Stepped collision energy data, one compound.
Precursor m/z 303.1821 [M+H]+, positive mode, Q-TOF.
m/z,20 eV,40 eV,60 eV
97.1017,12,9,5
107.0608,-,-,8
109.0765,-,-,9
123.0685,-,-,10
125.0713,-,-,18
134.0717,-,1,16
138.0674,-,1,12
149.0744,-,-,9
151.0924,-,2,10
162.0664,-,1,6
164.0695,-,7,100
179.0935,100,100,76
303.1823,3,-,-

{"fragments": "179.0935 C8H11N4O+, 134.0717 C7H8N3+, 97.1017 C7H13+", "formula": "C16H22N4O2", "smiles": "Cc1cc2[nH]nc(NC(=O)C(C)C3CCCC3)c2c(=O)n1C"}
